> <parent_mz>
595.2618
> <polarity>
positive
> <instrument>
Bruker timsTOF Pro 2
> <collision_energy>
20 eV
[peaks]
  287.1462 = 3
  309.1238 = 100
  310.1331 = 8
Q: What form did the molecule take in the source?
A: [2M+Na]+
Q: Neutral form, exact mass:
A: 286.1351
Q: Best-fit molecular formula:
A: C13H22N2O3S
Q: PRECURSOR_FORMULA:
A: C26H44N4NaO6S2+
Q: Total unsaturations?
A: 4
